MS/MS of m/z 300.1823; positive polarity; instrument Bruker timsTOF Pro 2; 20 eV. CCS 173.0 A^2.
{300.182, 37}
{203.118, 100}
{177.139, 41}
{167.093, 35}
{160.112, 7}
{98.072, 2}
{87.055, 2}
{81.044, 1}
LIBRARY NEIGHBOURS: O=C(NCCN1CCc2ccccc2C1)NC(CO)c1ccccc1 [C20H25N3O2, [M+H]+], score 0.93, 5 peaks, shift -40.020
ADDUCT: [M+H]+
FORMULA: C16H21N5O
PRECURSOR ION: C16H22N5O+
FRAGMENTS: 203.118 C12H15N2O+, 177.139 C11H17N2+, 167.093 C7H11N4O+, 160.112 C11H14N+
RDBE: 9
GROUPS: tertiary amine, urea, benzene ring, pyrazole
SMILES: O=C(NCCN1CCc2ccccc2C1)NCc1cc[nH]n1
